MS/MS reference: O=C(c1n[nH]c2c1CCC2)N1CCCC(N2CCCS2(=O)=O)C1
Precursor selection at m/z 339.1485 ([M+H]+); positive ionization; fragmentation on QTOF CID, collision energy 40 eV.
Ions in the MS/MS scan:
84.081(24%) [C5H10N+] | 135.056(100%) [C7H7N2O+] | 164.083(2%) [C8H10N3O+] | 205.101(11%) [C8H17N2O2S+] | 218.129(10%) [C12H16N3O+].
Collision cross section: 174.1
